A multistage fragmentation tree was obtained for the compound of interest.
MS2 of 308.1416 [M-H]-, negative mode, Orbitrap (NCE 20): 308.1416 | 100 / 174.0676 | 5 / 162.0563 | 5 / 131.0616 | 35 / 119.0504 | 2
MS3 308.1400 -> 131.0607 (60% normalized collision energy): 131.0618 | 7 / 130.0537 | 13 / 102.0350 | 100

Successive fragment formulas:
C18H18N3O2- -(C10H11NO2)-> C8H7N2-
Which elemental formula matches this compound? C18H19N3O2
Translate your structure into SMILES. COc1cccc(CCNC(=O)Nc2c[nH]c3ccccc23)c1
